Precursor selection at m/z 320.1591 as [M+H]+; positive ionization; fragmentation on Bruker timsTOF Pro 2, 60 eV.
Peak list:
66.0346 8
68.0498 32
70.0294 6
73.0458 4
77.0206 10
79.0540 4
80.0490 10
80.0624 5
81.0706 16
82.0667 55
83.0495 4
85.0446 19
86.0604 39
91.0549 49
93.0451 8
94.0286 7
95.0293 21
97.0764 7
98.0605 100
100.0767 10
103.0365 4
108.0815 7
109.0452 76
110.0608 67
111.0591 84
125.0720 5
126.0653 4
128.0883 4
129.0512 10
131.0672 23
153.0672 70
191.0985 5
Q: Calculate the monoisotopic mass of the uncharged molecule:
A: 319.1508
Q: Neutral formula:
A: C14H20F3N3O2
Q: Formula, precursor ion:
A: C14H21F3N3O2+
Q: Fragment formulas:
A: 153.0672 C7H9N2O2+; 111.0591 C7H8F+; 109.0452 C7H6F+; 98.0605 C5H8NO+; 82.0667 C5H8N+
Q: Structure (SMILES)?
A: Cc1noc(C)c1CNC(=O)NC(C1CCCC1)C(F)(F)F
